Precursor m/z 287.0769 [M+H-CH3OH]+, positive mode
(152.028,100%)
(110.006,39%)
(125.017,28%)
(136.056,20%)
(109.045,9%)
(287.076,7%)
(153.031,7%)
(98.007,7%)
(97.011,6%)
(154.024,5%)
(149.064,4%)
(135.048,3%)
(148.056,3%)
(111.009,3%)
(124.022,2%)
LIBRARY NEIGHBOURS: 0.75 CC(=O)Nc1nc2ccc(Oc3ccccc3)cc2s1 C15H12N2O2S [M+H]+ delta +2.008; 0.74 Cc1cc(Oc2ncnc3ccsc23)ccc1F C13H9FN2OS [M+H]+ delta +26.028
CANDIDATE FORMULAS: C15H15FN4OS (+2.4 ppm), C12H13F3N4O3 (+5.9 ppm), C10H15F5N4S (+6.5 ppm), C8H12F2N10S (+7.3 ppm), C13H19ClN2O5 (-7.6 ppm); 65 CHNOPSFCl formulas within 10 ppm
FORMULA: C15H15FN4OS
DIAGNOSTIC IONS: 109.045 = fluorobenzyl
SMILES: COCc1cc(F)ccc1NCc1nc(-c2cccs2)n[nH]1
INSTRUMENT: Bruker timsTOF Pro 2
COLLISION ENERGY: 40 eV
CCS: 160.9
